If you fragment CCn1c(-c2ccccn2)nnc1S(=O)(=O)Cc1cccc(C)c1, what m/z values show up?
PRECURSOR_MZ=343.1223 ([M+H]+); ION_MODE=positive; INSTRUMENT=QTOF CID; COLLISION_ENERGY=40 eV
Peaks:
77.0392 (54), 79.0546 (47), 103.0548 (40), 104.0503 (54), 105.0452 (169), 105.0702 (999), 131.0611 (516), 251.1300 (761)
